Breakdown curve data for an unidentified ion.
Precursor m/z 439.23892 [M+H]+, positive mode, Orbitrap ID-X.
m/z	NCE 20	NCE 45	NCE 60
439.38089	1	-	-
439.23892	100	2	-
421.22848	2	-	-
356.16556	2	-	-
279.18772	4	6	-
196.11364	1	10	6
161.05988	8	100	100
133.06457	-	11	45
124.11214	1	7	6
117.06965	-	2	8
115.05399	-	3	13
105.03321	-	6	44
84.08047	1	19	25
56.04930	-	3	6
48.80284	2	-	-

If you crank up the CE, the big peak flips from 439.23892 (C26H32FN2O3+) to 161.05988 (C10H9O2+).
- What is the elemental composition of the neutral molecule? C26H31FN2O3
- Write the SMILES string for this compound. O=C(CCC(=O)N1CCC(N2CCC(Oc3ccccc3F)CC2)CC1)c1ccccc1
